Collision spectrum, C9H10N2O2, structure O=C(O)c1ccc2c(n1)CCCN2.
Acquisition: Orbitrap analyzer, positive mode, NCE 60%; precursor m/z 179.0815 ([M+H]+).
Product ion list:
151.087 55 C8H11N2O+
134.060 6 C8H8NO+
133.076 100 C8H9N2+
132.068 10 C8H8N2+
118.052 17 C7H6N2+
116.049 12 C8H6N+
106.065 41 C7H8N+
105.045 25 C6H5N2+
104.049 5 C7H6N+
95.049 7
93.057 14 C6H7N+
92.049 5 C6H6N+
89.038 6 C7H5+
86.003 4
79.054 40
78.034 4 C5H4N+
77.038 4
67.041 6
65.038 4
55.054 4
